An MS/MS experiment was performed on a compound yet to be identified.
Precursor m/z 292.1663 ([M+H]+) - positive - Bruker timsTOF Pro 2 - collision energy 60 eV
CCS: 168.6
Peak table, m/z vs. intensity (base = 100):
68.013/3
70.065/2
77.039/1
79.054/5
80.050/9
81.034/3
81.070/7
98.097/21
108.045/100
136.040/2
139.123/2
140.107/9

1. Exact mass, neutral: 291.1583
2. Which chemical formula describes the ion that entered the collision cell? C15H22N3O3+
3. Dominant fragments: 140.107 C8H14NO+; 108.045 C6H6NO+; 98.097 C6H12N+; 81.070 C6H9+; 80.050 C5H6N+
4. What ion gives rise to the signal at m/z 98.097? C6H12N+
5. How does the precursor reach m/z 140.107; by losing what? C7H8N2O2
6. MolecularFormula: C15H21N3O3
7. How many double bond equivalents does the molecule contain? 7
8. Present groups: amide, phenol, pyridine, piperidine
9. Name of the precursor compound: N-({1-[2-(5-hydroxypyridin-2-yl)acetyl]piperidin-2-yl}methyl)acetamide
10. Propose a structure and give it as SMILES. CC(=O)NCC1CCCCN1C(=O)Cc1ccc(O)cn1
